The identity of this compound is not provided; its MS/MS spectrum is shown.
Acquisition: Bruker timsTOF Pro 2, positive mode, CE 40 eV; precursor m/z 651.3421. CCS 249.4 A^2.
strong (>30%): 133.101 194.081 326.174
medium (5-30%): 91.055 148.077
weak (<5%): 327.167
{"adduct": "[2M+H]+", "formula": "C20H23NO3", "groups": "carboxylic acid; amide; benzene ring", "smiles": "CC(C)C(c1ccccc1)N(C)C(=O)c1cccc(CC(=O)O)c1"}
